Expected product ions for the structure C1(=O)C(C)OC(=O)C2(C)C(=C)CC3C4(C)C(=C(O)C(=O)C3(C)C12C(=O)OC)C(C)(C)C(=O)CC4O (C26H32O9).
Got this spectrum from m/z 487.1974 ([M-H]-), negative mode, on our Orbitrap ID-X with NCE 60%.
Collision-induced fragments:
(171.0295, 98%) [C7H7O5-] (177.0552, 85%) [C10H9O3-] (183.0294, 41%) [C8H7O5-] (197.0447, 46%) [C9H9O5-] (205.0860, 34%) [C12H13O3-]
(215.0703, 63%) [C13H11O3-] (217.0861, 49%) [C13H13O3-] (223.0604, 41%) [C11H11O5-] (245.1171, 62%) [C15H17O3-] (275.0913, 35%) [C15H15O5-]
(283.1325, 41%) [C18H19O3-] (295.1687, 36%) [C20H23O2-] (311.1270, 100%) [C19H19O4-] (319.1317, 34%) [C21H19O3-] (323.1635, 53%) [C21H23O3-]
(339.1582, 52%) [C21H23O4-]
